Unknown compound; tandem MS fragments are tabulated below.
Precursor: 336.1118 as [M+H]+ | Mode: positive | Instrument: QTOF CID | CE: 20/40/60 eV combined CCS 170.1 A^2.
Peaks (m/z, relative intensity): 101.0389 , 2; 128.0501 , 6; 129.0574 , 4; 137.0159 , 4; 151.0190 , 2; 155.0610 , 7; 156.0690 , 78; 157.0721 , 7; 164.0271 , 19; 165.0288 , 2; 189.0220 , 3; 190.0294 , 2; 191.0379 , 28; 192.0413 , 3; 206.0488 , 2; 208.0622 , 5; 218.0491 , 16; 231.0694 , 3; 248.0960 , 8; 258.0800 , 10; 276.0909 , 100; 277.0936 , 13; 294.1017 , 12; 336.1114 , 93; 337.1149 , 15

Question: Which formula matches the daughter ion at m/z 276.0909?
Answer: C14H15ClN3O+
Question: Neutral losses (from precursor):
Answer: C2H2O (ketene) to 294.1017, C2H4O2 (acetic acid) to 276.0909
Question: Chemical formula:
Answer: C16H18ClN3O3
Question: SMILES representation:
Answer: CC(=O)OC(C)(C)C(=O)NCc1c(Cl)cccc1-n1ccnc1
